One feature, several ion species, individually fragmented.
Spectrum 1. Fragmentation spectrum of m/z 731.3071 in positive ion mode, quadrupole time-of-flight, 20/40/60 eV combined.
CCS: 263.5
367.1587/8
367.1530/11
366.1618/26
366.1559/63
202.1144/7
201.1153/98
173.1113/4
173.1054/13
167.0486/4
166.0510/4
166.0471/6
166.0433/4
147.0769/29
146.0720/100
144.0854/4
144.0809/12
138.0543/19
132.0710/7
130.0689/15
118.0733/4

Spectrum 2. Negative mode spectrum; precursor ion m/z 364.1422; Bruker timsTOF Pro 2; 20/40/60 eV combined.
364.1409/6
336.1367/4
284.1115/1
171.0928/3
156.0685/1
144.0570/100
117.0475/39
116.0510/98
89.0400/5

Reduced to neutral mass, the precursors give 365.1499 from 731.3071 as [2M+H]+, 365.1495 from 364.1422 as [M-H]-.
FORMULA	C19H19N5O3
FRAGMENTS	from the [M-H]- precursor, 144.0570 C8H6N3-
SMILES	CC(NC(=O)c1ccoc1)C(=O)N1CC(n2cc(-c3ccccc3)nn2)C1
